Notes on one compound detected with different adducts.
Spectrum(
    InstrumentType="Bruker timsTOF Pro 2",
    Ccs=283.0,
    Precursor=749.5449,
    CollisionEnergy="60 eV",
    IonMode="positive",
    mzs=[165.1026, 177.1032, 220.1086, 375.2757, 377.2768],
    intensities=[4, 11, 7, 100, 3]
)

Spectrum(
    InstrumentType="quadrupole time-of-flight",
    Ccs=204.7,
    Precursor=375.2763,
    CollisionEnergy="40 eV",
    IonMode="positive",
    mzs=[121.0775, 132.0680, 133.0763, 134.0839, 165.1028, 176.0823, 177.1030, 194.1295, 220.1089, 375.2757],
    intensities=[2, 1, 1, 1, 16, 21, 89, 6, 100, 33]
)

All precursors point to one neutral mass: 374.2688 from 749.5449 as [2M+H]+, 374.2690 from 375.2763 as [M+H]+.
{"formula": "C21H34N4O2", "fragments": "from the [M+H]+ precursor, 220.1089 C11H14N3O2+, 194.1295 C10H16N3O+, 177.1030 C10H13N2O+, 176.0823 C9H10N3O+, 165.1028 C9H13N2O+", "smiles": "CC1(C)CCC(C)(CNC(=O)NCc2ccc(N3CCOCC3)nc2)CC1", "name": "1-{[6-(morpholin-4-yl)pyridin-3-yl]methyl}-3-[(1,4,4-trimethylcyclohexyl)methyl]urea"}
